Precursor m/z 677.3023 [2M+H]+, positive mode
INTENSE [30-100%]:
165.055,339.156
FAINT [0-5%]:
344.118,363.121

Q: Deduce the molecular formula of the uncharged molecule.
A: C16H22N2O6
Q: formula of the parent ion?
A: C32H45N4O12+
Q: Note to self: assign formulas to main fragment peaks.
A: 339.156 C16H23N2O6+; 165.055 C9H9O3+
Q: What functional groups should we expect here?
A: carboxylic acid; amide; alcohol; methoxy; tertiary amine; benzene ring; pyrrolidine
Q: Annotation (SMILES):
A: COc1ccc(C(=O)N2CC(O)C(N(C)CC(=O)O)C2)c(OC)c1
Q: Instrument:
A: Bruker timsTOF Pro 2
Q: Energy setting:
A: stepped 20/40/60 eV
Q: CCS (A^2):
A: 249.8
